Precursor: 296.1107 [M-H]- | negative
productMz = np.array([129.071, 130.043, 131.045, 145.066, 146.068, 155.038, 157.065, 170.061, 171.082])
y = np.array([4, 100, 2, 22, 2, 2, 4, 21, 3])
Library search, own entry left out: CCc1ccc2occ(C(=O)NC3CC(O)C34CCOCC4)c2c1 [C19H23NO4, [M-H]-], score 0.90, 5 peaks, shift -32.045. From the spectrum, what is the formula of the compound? C15H17F2NO3. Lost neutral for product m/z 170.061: C4H8F2O2. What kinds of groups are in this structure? amide; alcohol; benzene ring; furan. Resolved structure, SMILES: CCc1ccc2occ(C(=O)NC(CCO)C(F)F)c2c1. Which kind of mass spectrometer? Bruker timsTOF Pro 2. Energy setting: 60 eV. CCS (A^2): 167.6.
